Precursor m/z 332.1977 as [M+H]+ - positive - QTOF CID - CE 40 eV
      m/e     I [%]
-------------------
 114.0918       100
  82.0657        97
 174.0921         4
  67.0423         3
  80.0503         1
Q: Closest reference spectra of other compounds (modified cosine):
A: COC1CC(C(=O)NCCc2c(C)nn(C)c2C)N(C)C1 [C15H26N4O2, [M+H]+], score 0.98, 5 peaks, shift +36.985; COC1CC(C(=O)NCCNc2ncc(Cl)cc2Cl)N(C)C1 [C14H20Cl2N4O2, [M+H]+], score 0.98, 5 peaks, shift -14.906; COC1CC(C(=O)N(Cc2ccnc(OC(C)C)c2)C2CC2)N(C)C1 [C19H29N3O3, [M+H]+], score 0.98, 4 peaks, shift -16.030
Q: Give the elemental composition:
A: C18H25N3O3
Q: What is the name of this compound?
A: (2S,4S)-4-methoxy-1-methyl-N-{[3-(2-oxopyrrolidin-1-yl)phenyl]methyl}pyrrolidine-2-carboxamide
Q: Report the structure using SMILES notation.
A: C1C(OC)CC(C(=O)NCc2cccc(N3CCCC3=O)c2)N1C
